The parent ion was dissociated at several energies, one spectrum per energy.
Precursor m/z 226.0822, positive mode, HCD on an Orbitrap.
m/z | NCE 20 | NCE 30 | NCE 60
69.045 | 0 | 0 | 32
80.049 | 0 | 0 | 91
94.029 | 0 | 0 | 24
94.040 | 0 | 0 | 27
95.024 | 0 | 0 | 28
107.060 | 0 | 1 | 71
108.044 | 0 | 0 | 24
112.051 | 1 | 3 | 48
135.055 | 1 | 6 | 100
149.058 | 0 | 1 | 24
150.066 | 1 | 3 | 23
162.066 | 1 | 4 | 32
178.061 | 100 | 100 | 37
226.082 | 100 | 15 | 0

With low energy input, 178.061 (C8H8N3O2+) is the prominent product ion; with high energy input, 135.055 (C7H7N2O+) is.
1. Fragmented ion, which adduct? [M+H]+
2. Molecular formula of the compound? C9H11N3O4
3. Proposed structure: N=c1ccn2c(n1)OC1C(O)C(CO)OC12
